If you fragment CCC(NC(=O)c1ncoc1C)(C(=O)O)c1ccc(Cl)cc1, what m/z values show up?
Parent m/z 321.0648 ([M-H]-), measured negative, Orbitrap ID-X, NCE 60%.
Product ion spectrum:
41.9981:67[CNO-] 52.0188:46[C3H2N-] 54.0345:33[C3H4N-] 55.0185:9[C3H3O-] 65.9981:5[C3NO-] 82.0294:100[C4H4NO-] 84.0450:2[C4H6NO-] 96.0325:17[C4H4N2O-] 109.0040:17[C4HN2O2-] 124.0274:33[C5H4N2O2-] 127.0145:4 164.9981:2[C8H4ClNO-] 167.0139:6 184.0635:2 196.0529:4[C10H11ClNO-]
